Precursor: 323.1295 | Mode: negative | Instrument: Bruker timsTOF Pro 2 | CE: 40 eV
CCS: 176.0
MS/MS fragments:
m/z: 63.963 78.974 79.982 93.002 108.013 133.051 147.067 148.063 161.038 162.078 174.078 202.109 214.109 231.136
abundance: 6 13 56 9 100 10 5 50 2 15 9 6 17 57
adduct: [M-H]-
neutral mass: 324.1368
formula: C13H20N6O2S
fragments: 231.136 C11H15N6-, 214.109 C11H12N5-, 162.078 C7H8N5-, 148.063 C6H6N5-, 133.051 C6H5N4-, 108.013 C2H6NO2S-, 79.982 H2NO2S-, 78.974 HNO2S-
smiles: CCS(=O)(=O)NC1CCCN(c2ncnc3c2cnn3C)C1
